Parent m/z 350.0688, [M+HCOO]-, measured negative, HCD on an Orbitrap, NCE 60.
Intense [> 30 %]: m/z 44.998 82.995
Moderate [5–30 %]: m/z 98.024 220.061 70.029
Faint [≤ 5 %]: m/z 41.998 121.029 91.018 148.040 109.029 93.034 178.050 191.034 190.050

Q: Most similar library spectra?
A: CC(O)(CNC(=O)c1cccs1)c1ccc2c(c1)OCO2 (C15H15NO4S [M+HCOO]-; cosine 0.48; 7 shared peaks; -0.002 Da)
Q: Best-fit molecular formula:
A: C15H15NO4S
Q: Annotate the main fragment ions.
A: 220.061 C11H10NO4-; 121.029 C7H5O2-; 98.024 C4H4NO2-; 91.018 C6H3O-; 82.995 C4H3S-; 70.029 C3H4NO-; 44.998 CHO2-; 41.998 CNO-
Q: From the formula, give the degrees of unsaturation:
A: 9
